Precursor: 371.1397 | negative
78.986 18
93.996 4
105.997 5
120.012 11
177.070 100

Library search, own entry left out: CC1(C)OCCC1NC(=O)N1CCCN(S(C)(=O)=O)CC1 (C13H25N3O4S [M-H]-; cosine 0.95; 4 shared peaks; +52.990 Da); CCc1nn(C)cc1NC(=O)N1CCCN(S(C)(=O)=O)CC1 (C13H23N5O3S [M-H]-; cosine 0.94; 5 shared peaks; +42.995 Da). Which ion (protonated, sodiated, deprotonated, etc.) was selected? [M+HCOO]-. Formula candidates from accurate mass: C14H28ClO4P (+0.4 ppm), C14H22N4O3S (+0.7 ppm), C21H23ClO (-6.9 ppm); 42 CHNOPSFCl formulas within 10 ppm. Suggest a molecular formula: C14H22N4O3S. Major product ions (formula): 177.070 C6H13N2O2S-; 120.012 C3H6NO2S-; 78.986 CH3O2S-. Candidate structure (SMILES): CC(NC(=O)N1CCCN(S(C)(=O)=O)CC1)c1cccnc1. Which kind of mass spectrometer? Bruker timsTOF Pro 2. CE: 40 eV. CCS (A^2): 182.2.
